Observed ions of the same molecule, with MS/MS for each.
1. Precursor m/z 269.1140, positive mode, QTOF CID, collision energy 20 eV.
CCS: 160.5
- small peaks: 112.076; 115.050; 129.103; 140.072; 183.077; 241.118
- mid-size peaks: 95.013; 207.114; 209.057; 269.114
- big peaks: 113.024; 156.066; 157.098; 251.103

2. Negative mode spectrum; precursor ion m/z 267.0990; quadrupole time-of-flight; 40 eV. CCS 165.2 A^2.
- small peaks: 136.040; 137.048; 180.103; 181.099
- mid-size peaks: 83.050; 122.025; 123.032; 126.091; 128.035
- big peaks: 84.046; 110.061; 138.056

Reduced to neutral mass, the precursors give 268.1067 from 269.1140 as [M+H]+; 268.1063 from 267.0990 as [M-H]-.
{"formula": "C12H16N2O5", "fragments": "from the [M+H]+ precursor, 251.103 C12H15N2O4+, 209.057 C9H9N2O4+, 157.098 C7H13N2O2+, 156.066 C7H10NO3+, 113.024 C5H5O3+", "smiles": "N(C(=O)C1(C(=O)O)CC1)C1CC(=O)N(C(C)C)C1=O"}
